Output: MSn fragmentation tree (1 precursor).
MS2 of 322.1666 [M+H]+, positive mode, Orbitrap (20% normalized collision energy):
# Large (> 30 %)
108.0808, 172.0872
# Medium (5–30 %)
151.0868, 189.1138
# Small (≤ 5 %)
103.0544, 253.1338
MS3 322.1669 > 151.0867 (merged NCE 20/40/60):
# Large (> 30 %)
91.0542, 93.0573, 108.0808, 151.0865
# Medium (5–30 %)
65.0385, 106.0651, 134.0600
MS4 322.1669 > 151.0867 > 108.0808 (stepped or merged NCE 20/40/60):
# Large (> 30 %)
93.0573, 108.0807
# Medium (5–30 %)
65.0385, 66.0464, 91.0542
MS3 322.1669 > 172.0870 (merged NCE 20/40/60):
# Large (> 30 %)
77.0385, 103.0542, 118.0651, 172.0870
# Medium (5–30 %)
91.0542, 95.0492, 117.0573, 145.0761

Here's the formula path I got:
C18H20N5O+ -(C10H9N3)-> C8H11N2O+ -(CHNO)-> C7H10N+
C18H20N5O+ -(C8H10N2O)-> C10H10N3+
{"formula": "C18H19N5O", "smiles": "Cc1cccc(NC(=O)NC(Cn2nccn2)c2ccccc2)c1"}
